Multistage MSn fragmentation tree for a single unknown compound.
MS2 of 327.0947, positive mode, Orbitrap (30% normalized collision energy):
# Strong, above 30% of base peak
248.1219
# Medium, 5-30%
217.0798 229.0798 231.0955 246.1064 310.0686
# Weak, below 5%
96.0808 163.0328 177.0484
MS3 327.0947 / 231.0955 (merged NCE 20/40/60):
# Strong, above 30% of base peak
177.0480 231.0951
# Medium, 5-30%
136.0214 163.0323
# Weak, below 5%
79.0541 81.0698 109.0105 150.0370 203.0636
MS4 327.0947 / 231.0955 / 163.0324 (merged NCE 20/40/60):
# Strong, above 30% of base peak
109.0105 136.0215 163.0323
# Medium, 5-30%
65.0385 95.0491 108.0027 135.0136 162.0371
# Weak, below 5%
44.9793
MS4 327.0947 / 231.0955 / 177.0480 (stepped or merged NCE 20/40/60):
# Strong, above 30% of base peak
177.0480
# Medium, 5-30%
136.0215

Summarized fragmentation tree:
C13H19N4O2S2+, minus H4N2O2S gives C13H15N2S+, minus C5H8 gives C8H7N2S+
C13H19N4O2S2+, minus H4N2O2S gives C13H15N2S+, minus C4H6 gives C9H9N2S+
Question: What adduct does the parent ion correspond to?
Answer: [M+H]+
Question: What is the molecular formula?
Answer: C13H18N4O2S2
Question: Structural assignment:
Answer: C1(CNS(N)(=O)=O)CCCN(c2nc3ccccc3s2)C1
